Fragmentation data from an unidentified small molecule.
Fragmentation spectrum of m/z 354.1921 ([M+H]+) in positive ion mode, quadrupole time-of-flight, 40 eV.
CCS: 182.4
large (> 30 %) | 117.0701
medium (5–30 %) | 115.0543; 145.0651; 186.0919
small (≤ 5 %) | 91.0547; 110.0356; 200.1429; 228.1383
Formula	C19H23N5O2
Smiles	NC(=O)c1ncn(C2CCN(C(=O)C3(c4ccccc4)CC3)CC2)c1N
